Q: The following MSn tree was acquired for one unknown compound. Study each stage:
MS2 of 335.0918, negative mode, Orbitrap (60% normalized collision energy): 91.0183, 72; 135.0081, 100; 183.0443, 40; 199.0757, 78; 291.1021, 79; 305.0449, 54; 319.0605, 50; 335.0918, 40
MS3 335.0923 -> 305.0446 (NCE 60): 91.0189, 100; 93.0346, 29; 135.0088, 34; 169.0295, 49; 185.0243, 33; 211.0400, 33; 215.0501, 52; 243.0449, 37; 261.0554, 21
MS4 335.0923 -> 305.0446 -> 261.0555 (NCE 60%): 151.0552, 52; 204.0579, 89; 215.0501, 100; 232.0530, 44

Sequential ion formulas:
C20H15O5- -(C2H6)-> C18H9O5- -(CO2)-> C17H9O3-
Which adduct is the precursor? [M-H]-
MolecularFormula: C20H16O5
Which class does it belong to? Phenylpropanoids and polyketides > Isoflavonoids
Biosynthetic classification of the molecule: Shikimates and Phenylpropanoids / Isoflavonoids / Isoflavones
Give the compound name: Glabrone
Propose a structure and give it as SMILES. CC1(C)C=Cc2c(ccc(-c3coc4cc(O)ccc4c3=O)c2O)O1
